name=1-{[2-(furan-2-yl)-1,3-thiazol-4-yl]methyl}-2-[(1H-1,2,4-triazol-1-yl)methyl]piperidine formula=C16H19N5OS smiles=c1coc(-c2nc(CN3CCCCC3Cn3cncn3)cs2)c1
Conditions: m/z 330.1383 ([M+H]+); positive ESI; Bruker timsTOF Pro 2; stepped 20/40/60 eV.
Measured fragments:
70.9954:174
98.0970:63 "C6H12N+"
164.0174:999
166.0142:54
261.1064:821
263.1032:54
330.1389:328 "C16H20N5OS+"
